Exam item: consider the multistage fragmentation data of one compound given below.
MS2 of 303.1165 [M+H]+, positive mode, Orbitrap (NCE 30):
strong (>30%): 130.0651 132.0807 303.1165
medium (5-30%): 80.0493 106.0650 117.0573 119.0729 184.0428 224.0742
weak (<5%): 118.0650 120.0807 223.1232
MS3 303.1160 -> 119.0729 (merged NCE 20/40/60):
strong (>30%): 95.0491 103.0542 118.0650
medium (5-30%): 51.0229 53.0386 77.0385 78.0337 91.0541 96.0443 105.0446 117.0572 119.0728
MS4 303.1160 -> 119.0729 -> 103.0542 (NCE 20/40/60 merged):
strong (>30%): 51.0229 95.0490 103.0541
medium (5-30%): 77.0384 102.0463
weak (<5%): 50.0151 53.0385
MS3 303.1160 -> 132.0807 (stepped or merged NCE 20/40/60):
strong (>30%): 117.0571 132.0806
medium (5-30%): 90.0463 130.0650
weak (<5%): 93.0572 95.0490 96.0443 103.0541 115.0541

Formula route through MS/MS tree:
C16H19N2O2S+ -(C8H10NO2S)-> C8H9N+ -(H2N)-> C8H7+
C16H19N2O2S+ -(C7H9NO2S)-> C9H10N+
What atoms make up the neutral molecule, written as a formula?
C16H18N2O2S
Inferred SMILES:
c1ccc(S(C)(=O)=O)c(N2CCCC2c2cccnc2)c1
